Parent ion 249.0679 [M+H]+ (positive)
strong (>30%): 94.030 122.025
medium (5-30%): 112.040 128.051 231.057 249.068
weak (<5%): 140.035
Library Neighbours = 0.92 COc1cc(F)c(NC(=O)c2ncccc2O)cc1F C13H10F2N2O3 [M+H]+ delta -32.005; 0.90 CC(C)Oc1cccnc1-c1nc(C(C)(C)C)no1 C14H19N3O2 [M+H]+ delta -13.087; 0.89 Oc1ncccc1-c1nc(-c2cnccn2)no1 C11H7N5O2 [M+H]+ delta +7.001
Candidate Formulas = C9H10F2N2O4 (-1.0 ppm), C12H9FN2O3 (+3.6 ppm), C9H14Cl2N4 (+4.3 ppm), C20H8 (-8.0 ppm); 29 CHNOPSFCl formulas within 10 ppm
Formula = C12H9FN2O3
Fragments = 231.057 C12H8FN2O2+; 128.051 C6H7FNO+
Neutral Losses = H2O (water) to 231.057
Smiles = O=C(Nc1cccc(O)c1F)c1ncccc1O
Instrument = Bruker timsTOF Pro 2
Collision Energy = 20/40/60 eV combined
Ccs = 153.8
